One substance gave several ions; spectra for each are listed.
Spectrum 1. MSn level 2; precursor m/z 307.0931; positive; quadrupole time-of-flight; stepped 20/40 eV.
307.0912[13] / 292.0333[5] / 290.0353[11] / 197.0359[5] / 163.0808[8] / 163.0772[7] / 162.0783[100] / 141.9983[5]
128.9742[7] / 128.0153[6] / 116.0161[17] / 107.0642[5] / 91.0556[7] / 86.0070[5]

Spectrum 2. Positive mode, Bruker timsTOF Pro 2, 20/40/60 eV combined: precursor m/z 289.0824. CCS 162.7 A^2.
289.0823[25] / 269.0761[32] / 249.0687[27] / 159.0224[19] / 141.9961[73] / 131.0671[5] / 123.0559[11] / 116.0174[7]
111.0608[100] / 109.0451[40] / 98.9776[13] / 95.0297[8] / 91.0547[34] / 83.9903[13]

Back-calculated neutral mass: 306.0858 from 307.0931 as [M+H]+; 306.0857 from 289.0824 as [M+H-H2O]+.
{"formula": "C12H16F2N2O3S", "fragments": "from the [M+H]+ precursor, 116.0161 C4H6NOS+", "smiles": "FC1(F)CCC(O)(CNC(=O)c2cc(OC)ns2)CC1"}
